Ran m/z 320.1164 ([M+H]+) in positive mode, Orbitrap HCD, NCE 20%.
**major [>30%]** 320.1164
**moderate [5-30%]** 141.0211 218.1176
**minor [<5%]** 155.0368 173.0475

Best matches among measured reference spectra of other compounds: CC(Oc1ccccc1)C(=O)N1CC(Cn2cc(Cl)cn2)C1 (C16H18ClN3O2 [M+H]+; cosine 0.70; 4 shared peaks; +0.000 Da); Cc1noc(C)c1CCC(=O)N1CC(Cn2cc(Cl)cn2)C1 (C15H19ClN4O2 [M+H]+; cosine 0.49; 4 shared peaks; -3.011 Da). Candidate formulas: C16H18ClN3O2 (+1.2 ppm), C13H19ClFN3O3 (-2.4 ppm), C8H22ClN5O4S (+3.2 ppm), C12H16F3N5S (+4.0 ppm); 25 CHNOPSFCl formulas within 5 ppm. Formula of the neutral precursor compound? C16H18ClN3O2. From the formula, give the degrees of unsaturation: 9. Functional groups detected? amide; benzene ring; pyrazole; aryl chloride. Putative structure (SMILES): Cc1cccc(OCC(=O)N2CC(Cn3cc(Cl)cn3)C2)c1.
